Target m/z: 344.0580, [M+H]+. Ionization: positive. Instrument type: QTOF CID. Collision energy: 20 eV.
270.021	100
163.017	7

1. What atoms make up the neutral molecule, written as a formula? C12H13F4NO4S
2. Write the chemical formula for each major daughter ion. 270.021 C9H8F4NO2S+; 163.017 C7H3F4+
3. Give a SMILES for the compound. CCOC(=O)CN(C)S(=O)(=O)c1ccc(F)c(C(F)(F)F)c1
4. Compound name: ethyl 2-[N-methyl-4-fluoro-3-(trifluoromethyl)benzenesulfonamido]acetate
